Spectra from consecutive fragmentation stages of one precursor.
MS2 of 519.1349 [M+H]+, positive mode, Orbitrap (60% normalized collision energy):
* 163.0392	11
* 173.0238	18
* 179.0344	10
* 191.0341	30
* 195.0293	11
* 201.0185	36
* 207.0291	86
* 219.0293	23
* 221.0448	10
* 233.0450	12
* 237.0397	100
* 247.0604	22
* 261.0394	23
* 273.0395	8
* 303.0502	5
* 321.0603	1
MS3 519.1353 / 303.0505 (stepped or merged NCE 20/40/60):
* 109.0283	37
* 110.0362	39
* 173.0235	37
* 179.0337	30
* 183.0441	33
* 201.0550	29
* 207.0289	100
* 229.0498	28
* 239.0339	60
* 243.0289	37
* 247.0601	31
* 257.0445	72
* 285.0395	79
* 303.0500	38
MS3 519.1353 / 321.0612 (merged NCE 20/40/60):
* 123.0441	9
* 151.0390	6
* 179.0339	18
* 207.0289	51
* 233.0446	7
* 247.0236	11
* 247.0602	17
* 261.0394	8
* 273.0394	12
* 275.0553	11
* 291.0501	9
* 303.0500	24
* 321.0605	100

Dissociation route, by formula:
C21H27O15+, minus C6H16O8 gives C15H11O7+
C21H27O15+, minus C6H14O7 gives C15H13O8+
Q: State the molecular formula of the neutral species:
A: C21H26O15
Q: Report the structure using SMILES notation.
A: O=c1ccc2c(O)c(C3OC(CO)C(O)C(O)C3O)c(O)c(OC3OC(CO)C(O)C(O)C3O)c2o1
